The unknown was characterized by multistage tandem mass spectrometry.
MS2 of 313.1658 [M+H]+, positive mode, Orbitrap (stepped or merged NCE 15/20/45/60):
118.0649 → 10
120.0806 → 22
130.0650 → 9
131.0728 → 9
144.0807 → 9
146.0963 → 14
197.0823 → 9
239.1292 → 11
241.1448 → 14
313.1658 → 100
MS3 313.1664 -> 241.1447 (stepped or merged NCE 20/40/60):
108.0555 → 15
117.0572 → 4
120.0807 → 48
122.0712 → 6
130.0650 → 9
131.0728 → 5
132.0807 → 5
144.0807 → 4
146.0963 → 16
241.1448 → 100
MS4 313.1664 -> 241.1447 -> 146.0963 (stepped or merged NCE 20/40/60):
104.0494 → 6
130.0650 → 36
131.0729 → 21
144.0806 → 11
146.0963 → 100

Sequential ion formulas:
C17H21N4O2+ -(C3H4O2)-> C14H17N4+ -(C4H5N3)-> C10H12N+
1. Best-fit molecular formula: C17H20N4O2
2. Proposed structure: CCOC(=O)c1nccc(N2CCCC(c3ccncc3)C2)n1
